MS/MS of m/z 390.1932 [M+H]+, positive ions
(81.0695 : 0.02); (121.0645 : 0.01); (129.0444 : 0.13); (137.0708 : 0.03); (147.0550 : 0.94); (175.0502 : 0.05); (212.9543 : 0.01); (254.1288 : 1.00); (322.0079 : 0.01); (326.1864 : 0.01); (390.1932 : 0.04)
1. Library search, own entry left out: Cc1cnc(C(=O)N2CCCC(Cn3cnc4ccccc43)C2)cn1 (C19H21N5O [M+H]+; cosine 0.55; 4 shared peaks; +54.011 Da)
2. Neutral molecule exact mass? 389.1852
3. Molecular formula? C22H23N5O2
4. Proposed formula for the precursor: C22H24N5O2+
5. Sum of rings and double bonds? 14
6. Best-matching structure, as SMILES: O=C(c1cnc2ccccc2n1)N1CCC(COc2ccc(C3CC3)nn2)CC1
7. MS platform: Orbitrap ID-X
8. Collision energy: merged NCE 15/20/60
